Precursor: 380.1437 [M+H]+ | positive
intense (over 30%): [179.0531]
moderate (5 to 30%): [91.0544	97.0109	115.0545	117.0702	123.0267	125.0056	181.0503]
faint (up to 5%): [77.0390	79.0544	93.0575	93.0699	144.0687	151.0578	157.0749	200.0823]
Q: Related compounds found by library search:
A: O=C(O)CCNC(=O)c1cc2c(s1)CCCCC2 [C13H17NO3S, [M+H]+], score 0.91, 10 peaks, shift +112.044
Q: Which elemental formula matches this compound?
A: C21H21N3O2S
Q: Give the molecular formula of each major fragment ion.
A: 179.0531 C10H11OS+; 151.0578 C9H11S+; 125.0056 C6H5OS+; 123.0267 C7H7S+; 97.0109 C5H5S+; 91.0544 C7H7+; 79.0544 C6H7+; 77.0390 C6H5+
Q: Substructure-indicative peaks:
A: 77.0390 = phenyl
Q: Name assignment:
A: N-[2-methyl-4-(pyrimidin-2-yloxy)phenyl]-4H,5H,6H,7H,8H-cyclohepta[b]thiophene-2-carboxamide
Q: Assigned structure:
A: Cc1cc(Oc2ncccn2)ccc1NC(=O)c1cc2c(s1)CCCCC2
Q: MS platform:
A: Bruker timsTOF Pro 2
Q: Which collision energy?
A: 60 eV
Q: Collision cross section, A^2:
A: 201.2
